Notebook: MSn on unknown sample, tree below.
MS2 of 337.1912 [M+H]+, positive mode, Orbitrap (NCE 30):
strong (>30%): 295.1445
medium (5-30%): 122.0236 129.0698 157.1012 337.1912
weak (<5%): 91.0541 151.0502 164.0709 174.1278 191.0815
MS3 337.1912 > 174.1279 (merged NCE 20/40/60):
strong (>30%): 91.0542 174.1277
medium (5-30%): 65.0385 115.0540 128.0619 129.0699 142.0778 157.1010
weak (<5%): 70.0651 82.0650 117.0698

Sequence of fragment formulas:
C21H25N2O2+ -(C9H9NO2)-> C12H16N+
Formula: C21H24N2O2
Smiles: CC(C)Oc1ccc(C(=O)N2CC3(CC(c4ccccc4)C3)C2)cn1
Name: 6-phenyl-2-[6-(propan-2-yloxy)pyridine-3-carbonyl]-2-azaspiro[3.3]heptane
